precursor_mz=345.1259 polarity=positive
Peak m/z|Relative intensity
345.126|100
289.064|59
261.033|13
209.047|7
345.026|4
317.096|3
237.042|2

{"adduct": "[M+H]+", "candidate_formulas": "C21H16F4 (-0.6 ppm), C18H20N2O3S (-2.4 ppm), C12H25ClN2O5S (+3.9 ppm), C11H20N8OS2 (-4.4 ppm); 42 CHNOPSFCl formulas within 5 ppm", "formula": "C18H20N2O3S", "smiles": "CCCCOc1ccc(-c2nc(C)c(C(=O)OCC)s2)cc1C#N", "instrument": "Orbitrap ID-X", "collision_energy": "NCE 20"}
